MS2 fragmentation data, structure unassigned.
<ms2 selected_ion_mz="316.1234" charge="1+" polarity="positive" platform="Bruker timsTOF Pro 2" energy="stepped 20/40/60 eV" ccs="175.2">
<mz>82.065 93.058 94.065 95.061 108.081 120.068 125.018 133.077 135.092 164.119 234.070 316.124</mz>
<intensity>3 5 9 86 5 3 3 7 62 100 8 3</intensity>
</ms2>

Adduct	[M+H]+
Formula	C15H17N5OS
Groups	tertiary amine; pyrrolidine; thiophene; pyrazole
Smiles	Cn1cc(C2CCCN2Cc2nc(-c3ccsc3)no2)cn1
